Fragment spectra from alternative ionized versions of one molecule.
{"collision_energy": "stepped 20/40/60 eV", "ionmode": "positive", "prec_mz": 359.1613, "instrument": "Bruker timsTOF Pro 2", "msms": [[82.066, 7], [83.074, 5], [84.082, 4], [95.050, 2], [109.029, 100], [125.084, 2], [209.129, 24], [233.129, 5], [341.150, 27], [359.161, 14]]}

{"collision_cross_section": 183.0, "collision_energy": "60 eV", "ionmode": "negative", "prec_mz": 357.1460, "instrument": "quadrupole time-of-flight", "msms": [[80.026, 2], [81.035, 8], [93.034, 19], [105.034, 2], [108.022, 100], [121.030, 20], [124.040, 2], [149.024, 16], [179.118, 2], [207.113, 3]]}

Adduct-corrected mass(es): 358.1540 from 359.1613 as [M+H]+, 358.1533 from 357.1460 as [M-H]-.
Molecular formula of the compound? C19H22N2O5. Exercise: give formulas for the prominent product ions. from the [M+H]+ precursor, 341.150 C19H21N2O4+, 209.129 C11H17N2O2+, 109.029 C6H5O2+, 83.074 C5H9N+, 82.066 C5H8N+. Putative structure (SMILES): Cc1occc1C(=O)NC1CCN(C(=O)COc2ccccc2O)CC1.
